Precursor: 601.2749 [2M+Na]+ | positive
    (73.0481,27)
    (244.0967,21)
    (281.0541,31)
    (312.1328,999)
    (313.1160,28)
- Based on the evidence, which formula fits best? C15H19N3O3
- how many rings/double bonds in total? 8
- What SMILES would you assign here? O=C(CCn1cccn1)NCCc1ccc(O)c(OC)c1
- Instrument: Bruker timsTOF Pro 2
- Collision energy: stepped 20/40/60 eV
- CCS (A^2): 233.2
